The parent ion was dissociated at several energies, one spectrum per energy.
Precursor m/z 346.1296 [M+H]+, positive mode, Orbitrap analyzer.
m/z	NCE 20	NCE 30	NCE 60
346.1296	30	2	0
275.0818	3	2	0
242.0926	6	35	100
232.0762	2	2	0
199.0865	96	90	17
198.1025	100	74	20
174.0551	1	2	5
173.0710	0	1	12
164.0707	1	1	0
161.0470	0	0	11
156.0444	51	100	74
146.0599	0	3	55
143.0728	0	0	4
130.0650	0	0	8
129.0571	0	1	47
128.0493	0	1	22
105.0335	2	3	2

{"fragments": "199.0865 C12H11N2O+; 173.0710 C10H9N2O+; 156.0444 C10H6NO+; 129.0571 C9H7N+; 128.0493 C9H6N+", "formula": "C19H15N5O2", "smiles": "O=C(NCCn1nnc2ccccc2c1=O)c1ccc2ncccc2c1"}
